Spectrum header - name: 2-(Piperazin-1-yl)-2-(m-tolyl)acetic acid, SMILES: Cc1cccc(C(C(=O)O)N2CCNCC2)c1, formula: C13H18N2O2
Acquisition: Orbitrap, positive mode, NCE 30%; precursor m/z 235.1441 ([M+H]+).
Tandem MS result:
85.0759:359[C4H9N2+] 86.0837:144[C4H10N2+] 87.0915:946[C4H11N2+] 93.0698:159[C7H9+] 121.0647:307[C8H9O+] 149.0597:999[C9H9O2+] 189.1387:660[C12H17N2+] 235.1443:218[C13H19N2O2+]
